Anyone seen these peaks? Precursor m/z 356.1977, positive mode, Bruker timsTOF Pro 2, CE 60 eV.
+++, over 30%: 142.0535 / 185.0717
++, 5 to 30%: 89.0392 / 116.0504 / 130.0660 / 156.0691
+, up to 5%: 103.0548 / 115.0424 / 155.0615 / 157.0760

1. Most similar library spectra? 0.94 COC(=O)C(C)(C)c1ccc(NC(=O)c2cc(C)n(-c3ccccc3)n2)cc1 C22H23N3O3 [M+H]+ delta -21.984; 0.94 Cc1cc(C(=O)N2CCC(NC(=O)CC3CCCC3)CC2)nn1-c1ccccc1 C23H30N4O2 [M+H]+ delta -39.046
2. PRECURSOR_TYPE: [M+H]+
3. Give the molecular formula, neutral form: C20H25N3O3
4. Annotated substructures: amide; benzene ring; morpholine; pyrazole
5. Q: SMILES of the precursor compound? Cc1cc(C(=O)N2CC(C)OC3(CCOCC3)C2)nn1-c1ccccc1
